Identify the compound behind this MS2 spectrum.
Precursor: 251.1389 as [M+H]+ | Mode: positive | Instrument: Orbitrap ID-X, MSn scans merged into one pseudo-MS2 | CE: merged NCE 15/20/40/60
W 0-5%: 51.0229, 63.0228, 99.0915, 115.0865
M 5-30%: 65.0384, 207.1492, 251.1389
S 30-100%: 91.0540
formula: C13H18N2O3
smiles: O=C(OCc1ccccc1)N1CCNC(CO)C1
